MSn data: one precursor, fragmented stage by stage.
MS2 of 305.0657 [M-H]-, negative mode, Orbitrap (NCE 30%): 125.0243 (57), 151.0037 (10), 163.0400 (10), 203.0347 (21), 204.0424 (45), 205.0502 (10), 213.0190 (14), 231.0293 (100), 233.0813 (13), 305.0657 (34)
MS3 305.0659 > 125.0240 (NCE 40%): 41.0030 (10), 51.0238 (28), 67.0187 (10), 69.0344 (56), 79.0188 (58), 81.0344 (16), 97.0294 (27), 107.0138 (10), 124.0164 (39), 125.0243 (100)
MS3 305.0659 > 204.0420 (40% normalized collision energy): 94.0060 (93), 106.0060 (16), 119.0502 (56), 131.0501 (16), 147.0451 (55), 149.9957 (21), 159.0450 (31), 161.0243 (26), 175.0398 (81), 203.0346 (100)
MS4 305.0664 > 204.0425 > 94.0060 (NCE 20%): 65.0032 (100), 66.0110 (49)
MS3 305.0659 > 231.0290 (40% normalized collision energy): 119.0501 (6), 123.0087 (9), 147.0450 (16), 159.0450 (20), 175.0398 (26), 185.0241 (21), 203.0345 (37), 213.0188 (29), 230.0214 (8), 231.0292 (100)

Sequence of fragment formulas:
C15H13O7- -(C9H8O4)-> C6H5O3-
C15H13O7- -(C4H5O3)-> C11H8O4- -(C6H6O2)-> C5H2O2-
C15H13O7- -(C3H6O2)-> C12H7O5-
formula	C15H14O7
smiles	O=C(OCC)c1ccc(CC(=O)c2ccc(O)c(O)c2O)o1
